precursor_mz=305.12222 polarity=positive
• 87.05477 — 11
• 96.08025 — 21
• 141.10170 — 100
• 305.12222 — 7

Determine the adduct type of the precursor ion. [M+H]+
Molecular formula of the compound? C12H15F3N4O2
Main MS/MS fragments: 141.10170 C7H13N2O+, 96.08025 C6H10N+, 87.05477 C3H7N2O+
Connectivity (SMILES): NC(=O)CN1CCC(Oc2nccc(C(F)(F)F)n2)CC1
Instrument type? Orbitrap ID-X
Which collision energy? 20% (normalized)
